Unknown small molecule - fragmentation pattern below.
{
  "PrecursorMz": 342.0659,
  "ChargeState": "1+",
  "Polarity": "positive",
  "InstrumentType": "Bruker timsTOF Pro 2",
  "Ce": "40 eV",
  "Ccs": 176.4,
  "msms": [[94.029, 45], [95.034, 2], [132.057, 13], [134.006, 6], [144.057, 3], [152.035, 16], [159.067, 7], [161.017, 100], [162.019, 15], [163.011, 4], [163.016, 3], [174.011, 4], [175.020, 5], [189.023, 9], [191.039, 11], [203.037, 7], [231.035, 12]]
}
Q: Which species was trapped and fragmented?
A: [M+H]+
Q: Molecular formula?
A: C15H11N5O3S
Q: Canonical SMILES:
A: O=C(CSc1n[nH]c2nc3ccccc3n12)NC(=O)c1ccco1
